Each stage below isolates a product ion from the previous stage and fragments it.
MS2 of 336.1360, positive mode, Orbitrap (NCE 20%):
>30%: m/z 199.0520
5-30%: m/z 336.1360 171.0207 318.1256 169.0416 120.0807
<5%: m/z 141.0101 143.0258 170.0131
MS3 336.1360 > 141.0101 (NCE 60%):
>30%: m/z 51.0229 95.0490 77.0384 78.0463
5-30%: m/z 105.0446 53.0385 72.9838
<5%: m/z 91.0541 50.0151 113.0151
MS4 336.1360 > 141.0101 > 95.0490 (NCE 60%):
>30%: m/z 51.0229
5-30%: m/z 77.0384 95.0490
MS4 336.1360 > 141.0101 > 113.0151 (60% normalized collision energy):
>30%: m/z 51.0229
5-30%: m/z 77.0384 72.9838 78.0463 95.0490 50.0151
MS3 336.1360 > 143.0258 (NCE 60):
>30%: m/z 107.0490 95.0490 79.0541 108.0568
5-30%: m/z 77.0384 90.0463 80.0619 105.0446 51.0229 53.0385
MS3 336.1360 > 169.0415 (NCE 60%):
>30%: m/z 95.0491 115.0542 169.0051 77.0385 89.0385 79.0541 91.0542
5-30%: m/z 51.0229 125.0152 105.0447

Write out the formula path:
C18H23ClNO3+ -(C11H17NO2)-> C7H6ClO+ -(CO)-> C6H6Cl+
C18H23ClNO3+ -(C11H15NO2)-> C7H8ClO+
C18H23ClNO3+ -(C9H13NO2)-> C9H10ClO+
Give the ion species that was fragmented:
[M+H]+
Proposed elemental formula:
C18H22ClNO3
Molecular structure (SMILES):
CCOc1c(CNCC(O)c2ccccc2)cc(Cl)cc1OC
